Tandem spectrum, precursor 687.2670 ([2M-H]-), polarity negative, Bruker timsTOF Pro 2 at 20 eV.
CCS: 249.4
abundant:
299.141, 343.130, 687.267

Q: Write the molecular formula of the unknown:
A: C18H20N2O5
Q: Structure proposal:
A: Cc1cc(C2(NC(=O)c3cccc(CC(=O)O)c3)CCOCC2)on1
